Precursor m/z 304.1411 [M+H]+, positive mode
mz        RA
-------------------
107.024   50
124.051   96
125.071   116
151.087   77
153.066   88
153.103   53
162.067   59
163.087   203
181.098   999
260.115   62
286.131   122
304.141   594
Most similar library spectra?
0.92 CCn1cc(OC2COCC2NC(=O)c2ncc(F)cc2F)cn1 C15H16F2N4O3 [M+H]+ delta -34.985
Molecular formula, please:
C14H17N5O3
From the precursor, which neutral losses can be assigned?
H2O (water) to 286.131
Exam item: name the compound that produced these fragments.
N-[(3S,4S)-4-[(1-ethyl-1H-pyrazol-4-yl)oxy]oxolan-3-yl]pyrazine-2-carboxamide
Elucidated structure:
CCn1cc(OC2COCC2NC(=O)c2cnccn2)cn1
MS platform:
Bruker timsTOF Pro 2
CE:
20 eV
Collision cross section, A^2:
170.5
